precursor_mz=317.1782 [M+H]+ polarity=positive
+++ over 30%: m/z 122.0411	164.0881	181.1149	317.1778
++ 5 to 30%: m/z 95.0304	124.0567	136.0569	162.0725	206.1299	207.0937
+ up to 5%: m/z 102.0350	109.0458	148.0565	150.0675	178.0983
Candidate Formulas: C15H26FN2O2P (-2.1 ppm), C16H26ClFN2O (-2.7 ppm), C17H21FN4O (+3.1 ppm), C18H30Cl2 (-4.8 ppm), C8H25ClN8O3 (-9.1 ppm); 24 CHNOPSFCl formulas within 10 ppm
Formula: C17H21FN4O
Smiles: C1CN(c2ccccc2F)CC1NC(=O)NCC1(C#N)CCC1
Instrument: Bruker timsTOF Pro 2
Collision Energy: stepped 20/40/60 eV
Ccs: 173.5
